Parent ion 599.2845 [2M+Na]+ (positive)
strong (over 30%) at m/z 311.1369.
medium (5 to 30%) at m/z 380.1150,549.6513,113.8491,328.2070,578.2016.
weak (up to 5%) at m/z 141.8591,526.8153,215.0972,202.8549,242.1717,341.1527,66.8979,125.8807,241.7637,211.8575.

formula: C16H20N2O3
fragments: 311.1369 C16H20N2NaO3+
instrument: Bruker timsTOF Pro 2
collision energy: 60 eV
ccs: 234.1
